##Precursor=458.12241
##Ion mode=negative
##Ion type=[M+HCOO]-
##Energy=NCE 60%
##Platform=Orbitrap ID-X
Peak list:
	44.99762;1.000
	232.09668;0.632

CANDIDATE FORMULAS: C15H25FNO9P (-2.2 ppm), C20H20ClN5O3 (-3.1 ppm), C11H21F2N9O2S2 (+3.5 ppm); 88 CHNOPSFCl formulas within 5 ppm
FORMULA: C20H20ClN5O3
PRECURSOR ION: C21H21ClN5O5-
GROUPS: amide, benzene ring, pyridine, piperidine, aryl chloride
SMILES: O=C(NCc1ccc2c(c1)OCO2)C1CCCN(c2nnc3c(Cl)cccn23)C1
NAME: N-[(2H-1,3-BENZODIOXOL-5-YL)METHYL]-1-{8-CHLORO-[1,2,4]TRIAZOLO[4,3-A]PYRIDIN-3-YL}PIPERIDINE-3-CARBOXAMIDE
